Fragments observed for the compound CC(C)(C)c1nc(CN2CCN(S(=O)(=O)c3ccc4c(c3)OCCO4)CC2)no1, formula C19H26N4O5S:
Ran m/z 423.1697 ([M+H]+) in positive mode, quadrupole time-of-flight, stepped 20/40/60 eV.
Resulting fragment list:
MZ        int       annotation
297.0910  1.00      C13H17N2O4S+
423.1703  0.29      C19H27N4O5S+
97.0761   0.27      C5H9N2+
135.0447  0.21      C8H7O2+
149.0603  0.12
299.0891  0.07
107.0130  0.07      C6H3O2+
199.0065  0.07      C8H7O4S+
151.0394  0.04
83.0603   0.02      C4H7N2+
Ion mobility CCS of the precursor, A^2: 206.1
